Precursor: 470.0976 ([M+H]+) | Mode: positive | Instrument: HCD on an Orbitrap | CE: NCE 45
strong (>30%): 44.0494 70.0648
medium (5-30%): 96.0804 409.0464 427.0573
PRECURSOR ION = C22H20ClF3NO5+
FRAGMENTS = 427.0573 C20H15ClF3O5+; 70.0648 C4H8N+; 44.0494 C2H6N+
FORMULA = C22H19ClF3NO5
CLASS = Phenylpropanoids and polyketides > Flavonoids > Flavones
SMILES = CN1CCC(c2c(O)cc(O)c3c(=O)cc(-c4ccc(C(F)(F)F)cc4Cl)oc23)C1CO
NAME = Voruciclib
